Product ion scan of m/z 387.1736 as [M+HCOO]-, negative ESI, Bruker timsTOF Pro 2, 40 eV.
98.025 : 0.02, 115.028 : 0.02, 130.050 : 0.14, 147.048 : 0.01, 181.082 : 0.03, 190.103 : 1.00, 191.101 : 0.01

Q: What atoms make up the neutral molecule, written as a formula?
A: C17H24F2N2O3
Q: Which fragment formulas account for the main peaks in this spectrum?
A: 190.103 C12H13FN-; 130.050 C5H8NO3-
Q: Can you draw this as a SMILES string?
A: COCC(O)CNC(=O)NCC1(c2ccc(F)cc2F)CCCC1
